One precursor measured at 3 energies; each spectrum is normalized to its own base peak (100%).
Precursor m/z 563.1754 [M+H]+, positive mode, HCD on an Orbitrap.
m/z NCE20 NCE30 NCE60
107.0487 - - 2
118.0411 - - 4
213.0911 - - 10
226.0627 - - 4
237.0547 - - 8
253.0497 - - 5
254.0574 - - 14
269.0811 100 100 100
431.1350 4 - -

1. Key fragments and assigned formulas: 269.0811 C16H13O4+, 254.0574 C15H10O4+
2. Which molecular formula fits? C27H30O13
3. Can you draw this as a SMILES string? c1cc2c(=O)c(-c3ccc(OC)cc3)coc2cc1OC1OC(COC2OCC(O)(CO)C2O)C(O)C(O)C1O
4. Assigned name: 4'-Methoxy-7-[6-O-D-apio-beta-D-furanosyl-beta-D-glucopyranosyloxy]isoflavone
5. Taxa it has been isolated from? Glycosmis pentaphylla
